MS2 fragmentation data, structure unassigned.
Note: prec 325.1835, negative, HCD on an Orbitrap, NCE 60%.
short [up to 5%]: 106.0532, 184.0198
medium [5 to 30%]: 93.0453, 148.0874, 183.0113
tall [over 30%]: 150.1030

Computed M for [M-H]-: 325.1835 + 1.0073 = 326.1908
5 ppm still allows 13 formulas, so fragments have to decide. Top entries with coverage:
C19H23FN4 +0.3 ppm, 87%
C9H21F3N10 +1.5 ppm, 80%
C16H32F2S2 -1.8 ppm, 13%
C16H24F2N4O -3.2 ppm, 99%
Chosen: C16H24F2N4O. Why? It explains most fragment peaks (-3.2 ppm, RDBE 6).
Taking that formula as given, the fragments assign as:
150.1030 C8H12N3-, loss of C8H11F2NO
148.0874 C8H10N3-, loss of C8H13F2NO
93.0453 C5H5N2-, loss of C11H18F2N2O
Interpreted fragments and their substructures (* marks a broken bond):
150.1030 *N1CCC(c2cnc[nH]2)CC1
148.0874 *N1CCC(c2cnc[nH]2)CC1
Result: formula C16H24F2N4O, SMILES O=C(NCC1CCCCC1(F)F)N1CCC(c2cnc[nH]2)CC1
